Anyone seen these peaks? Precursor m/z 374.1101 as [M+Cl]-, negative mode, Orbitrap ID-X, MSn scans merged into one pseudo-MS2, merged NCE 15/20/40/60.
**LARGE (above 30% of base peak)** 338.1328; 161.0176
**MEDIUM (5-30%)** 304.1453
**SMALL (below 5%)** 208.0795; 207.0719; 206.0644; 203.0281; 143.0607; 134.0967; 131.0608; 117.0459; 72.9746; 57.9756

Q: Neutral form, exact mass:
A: 339.1405
Q: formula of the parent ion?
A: C19H21ClN3OS-
Q: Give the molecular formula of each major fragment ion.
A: 338.1328 C19H20N3OS-, 208.0795 C11H14NOS-, 203.0281 C10H7N2OS-, 161.0176 C8H5N2S-, 117.0459 C7H5N2-
Q: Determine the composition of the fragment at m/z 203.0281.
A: C10H7N2OS-
Q: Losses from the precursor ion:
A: ClH (hydrogen chloride) to 338.1328
Q: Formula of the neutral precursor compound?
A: C19H21N3OS
Q: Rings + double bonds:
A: 11
Q: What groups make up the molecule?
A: amide, thioether, benzene ring, imidazole
Q: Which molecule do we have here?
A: 2-[(1H-benzimidazol-2-ylmethyl)sulfanyl]-N-mesitylacetamide
Q: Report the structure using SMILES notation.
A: C(SCC(=O)Nc1c(C)cc(C)cc1C)c1nc2ccccc2[nH]1
